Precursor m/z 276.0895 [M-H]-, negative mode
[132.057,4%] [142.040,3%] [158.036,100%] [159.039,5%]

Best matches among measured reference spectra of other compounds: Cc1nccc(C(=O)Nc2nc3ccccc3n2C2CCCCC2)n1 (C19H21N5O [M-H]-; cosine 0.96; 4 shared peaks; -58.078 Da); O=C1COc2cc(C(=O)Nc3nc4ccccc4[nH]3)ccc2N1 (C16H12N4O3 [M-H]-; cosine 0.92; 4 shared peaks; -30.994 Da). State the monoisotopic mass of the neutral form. 277.0964. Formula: C15H11N5O. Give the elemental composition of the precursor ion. C15H10N5O-. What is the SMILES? O=C(Nc1nc2ccccc2[nH]1)c1cc2cccn2cn1. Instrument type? Bruker timsTOF Pro 2. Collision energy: 40 eV. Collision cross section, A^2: 167.2.
